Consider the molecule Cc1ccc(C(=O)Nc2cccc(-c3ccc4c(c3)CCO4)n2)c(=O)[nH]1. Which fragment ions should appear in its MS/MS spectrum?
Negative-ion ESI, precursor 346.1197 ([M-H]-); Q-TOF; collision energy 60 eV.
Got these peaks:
m/z: 91.030,108.045,119.050,144.045,158.061,169.066,170.061,171.069,184.076,209.071,210.080,211.087
abundance: 0.20,0.11,0.18,0.65,0.02,0.02,0.06,0.02,0.02,0.02,0.05,1.00
CCS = 259.4
